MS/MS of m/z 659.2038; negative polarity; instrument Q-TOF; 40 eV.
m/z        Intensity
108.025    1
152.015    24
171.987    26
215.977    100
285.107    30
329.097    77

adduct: [2M-H]-
neutral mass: 330.1050
precursor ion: C28H37F2N4O8S2-
fragments: 171.987 C6H3FNO2S-, 152.015 C7H3FNO2-
formula: C14H19FN2O4S
rdbe: 6
groups: carboxylic acid; aniline nitrogen; sulfonamide; benzene ring; aryl fluoride
smiles: CN(C1CCCCC1)S(=O)(=O)Nc1ccc(F)c(C(=O)O)c1
name: 5-{[cyclohexyl(methyl)sulfamoyl]amino}-2-fluorobenzoic acid
